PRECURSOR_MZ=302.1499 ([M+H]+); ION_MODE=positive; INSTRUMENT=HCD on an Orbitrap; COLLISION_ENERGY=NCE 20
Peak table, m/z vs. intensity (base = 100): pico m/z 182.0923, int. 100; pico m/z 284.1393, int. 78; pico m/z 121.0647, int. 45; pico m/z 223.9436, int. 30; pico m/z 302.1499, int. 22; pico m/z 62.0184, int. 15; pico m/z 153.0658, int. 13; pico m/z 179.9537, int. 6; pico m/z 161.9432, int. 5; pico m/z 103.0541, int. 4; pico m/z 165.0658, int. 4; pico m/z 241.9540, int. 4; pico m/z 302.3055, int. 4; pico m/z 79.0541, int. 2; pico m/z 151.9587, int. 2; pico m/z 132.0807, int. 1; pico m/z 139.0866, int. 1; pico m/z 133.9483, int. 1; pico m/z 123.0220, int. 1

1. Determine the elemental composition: C16H19N3O3
2. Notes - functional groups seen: alcohol; tertiary amine; benzene ring; pyrrolidine; pyrimidine
3. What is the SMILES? O=c1cc(C2CCN(CC(O)c3ccccc3)C2)[nH]c(=O)[nH]1
